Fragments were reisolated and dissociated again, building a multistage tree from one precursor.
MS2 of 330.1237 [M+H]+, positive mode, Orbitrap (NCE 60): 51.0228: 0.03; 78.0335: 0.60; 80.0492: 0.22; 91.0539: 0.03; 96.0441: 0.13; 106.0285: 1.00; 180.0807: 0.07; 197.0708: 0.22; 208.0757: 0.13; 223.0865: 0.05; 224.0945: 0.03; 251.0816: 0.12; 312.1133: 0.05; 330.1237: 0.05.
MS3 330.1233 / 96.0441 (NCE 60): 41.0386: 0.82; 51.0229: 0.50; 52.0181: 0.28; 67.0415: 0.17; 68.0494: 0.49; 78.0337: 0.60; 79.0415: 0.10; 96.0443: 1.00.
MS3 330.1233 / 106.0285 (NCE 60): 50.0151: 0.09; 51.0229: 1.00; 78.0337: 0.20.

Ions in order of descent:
C20H16N3O2+, minus C14H12N2O gives C6H4NO+
{"formula": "C20H15N3O2", "smiles": "N1(c2ccc(NC(=O)c3cccnc3)cc2)Cc2ccccc2C1=O", "name": "N-[4-(1-oxo-1,3-dihydro-2H-isoindol-2-yl)phenyl]nicotinamide"}
